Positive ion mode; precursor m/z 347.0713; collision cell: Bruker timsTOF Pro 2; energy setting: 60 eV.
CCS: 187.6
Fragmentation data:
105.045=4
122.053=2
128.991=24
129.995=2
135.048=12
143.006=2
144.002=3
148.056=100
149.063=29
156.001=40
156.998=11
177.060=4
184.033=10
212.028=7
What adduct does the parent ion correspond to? [M+H]+. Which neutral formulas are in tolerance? C16H12ClFN4O2 (+2.1 ppm), C18H12F2O5 (-3.6 ppm), C19H16F2S2 (-6.1 ppm); 121 CHNOPSFCl formulas within 10 ppm. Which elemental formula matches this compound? C16H12ClFN4O2. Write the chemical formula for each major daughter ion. 156.001 C7H4ClFN+; 148.056 C9H7FN+; 128.991 C6H3ClF+. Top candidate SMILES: N#Cc1c[nH]c(C(=O)NC2CC(=O)N(c3ccc(Cl)c(F)c3)C2)c1.
